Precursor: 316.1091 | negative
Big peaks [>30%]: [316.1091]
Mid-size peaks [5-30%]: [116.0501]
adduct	[M-H]-
formula	C19H15N3O2
precursor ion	C19H14N3O2-
fragments	116.0501 C8H6N-
smiles	O=C(NCc1ccc(-c2ccoc2)nc1)c1c[nH]c2ccccc12
instrument	Orbitrap ID-X
collision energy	20% (normalized)
